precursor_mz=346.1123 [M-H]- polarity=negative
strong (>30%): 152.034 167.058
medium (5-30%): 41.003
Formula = C18H21NO4S
Smiles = COc1cc(NC(=O)CSCc2ccccc2)cc(OC)c1OC
Instrument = Orbitrap ID-X
Collision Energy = NCE 60
